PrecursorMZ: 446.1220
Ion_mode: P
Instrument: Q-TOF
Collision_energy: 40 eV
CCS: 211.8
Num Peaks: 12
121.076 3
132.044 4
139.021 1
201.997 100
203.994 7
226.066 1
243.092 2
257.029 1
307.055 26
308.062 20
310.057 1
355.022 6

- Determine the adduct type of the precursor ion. [M+NH4]+
- Candidate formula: C18H21FN2O5S2
- How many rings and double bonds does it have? 9
- Assigned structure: CC(C)(C)S(=O)(=O)Cc1cccc(NC(=O)c2ccc(S(N)(=O)=O)c(F)c2)c1
